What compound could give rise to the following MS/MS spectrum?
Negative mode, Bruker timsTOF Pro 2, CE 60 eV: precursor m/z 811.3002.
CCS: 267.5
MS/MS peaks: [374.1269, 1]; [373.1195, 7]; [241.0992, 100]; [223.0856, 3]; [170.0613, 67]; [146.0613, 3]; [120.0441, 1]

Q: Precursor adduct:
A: [2M-H]-
Q: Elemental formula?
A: C23H22N2O5
Q: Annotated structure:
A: COC(=O)C(NC(=O)CCNC(=O)c1ccc2ccccc2c1)c1ccc(O)cc1
